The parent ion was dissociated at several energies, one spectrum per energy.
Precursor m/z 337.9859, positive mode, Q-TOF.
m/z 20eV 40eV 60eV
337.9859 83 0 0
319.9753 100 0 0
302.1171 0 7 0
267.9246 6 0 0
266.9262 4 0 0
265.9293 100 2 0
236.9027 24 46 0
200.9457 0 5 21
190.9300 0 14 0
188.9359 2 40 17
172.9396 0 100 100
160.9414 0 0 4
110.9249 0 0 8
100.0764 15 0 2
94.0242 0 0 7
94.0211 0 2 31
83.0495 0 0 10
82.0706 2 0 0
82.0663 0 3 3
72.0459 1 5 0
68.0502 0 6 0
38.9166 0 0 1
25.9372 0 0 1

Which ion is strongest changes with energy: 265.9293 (C7H6BrFNO2S+) at the low end, 172.9396 (C6H3BrF+) at the high end.
1. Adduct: [M+H]+
2. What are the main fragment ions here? 319.9753 C11H12BrFNO2S+, 265.9293 C7H6BrFNO2S+, 236.9027 C6H3BrFO2S+, 172.9396 C6H3BrF+, 100.0764 C5H10NO+, 94.0211 C6H3F+, 83.0495 C5H7O+
3. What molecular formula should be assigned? C11H13BrFNO3S
4. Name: 1-(2-bromo-4-fluorobenzenesulfonyl)piperidin-4-ol
5. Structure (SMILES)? O=S(=O)(c1ccc(F)cc1Br)N1CCC(O)CC1
